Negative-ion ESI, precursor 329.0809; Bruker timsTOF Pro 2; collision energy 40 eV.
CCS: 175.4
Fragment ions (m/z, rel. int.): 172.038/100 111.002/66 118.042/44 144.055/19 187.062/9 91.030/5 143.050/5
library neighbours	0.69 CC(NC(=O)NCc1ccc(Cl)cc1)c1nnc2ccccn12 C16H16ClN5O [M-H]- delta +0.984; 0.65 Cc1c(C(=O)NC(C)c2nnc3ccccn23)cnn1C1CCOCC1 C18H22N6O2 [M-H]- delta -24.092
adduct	[M-H]-
candidate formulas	C16H15ClN4O2 (-0.5 ppm), C11H20FO8P (+0.6 ppm), C8H17Cl2FN8O (-1.4 ppm), C16H14N2O6 (+9.1 ppm); 80 CHNOPSFCl formulas within 10 ppm
formula	C16H15ClN4O2
fragments	187.062 C9H7N4O-, 144.055 C8H6N3-, 111.002 C6H4Cl-
smiles	c1cc(Cl)cc(C(=O)NC(C)c2nnc3ccccn23)c1OC
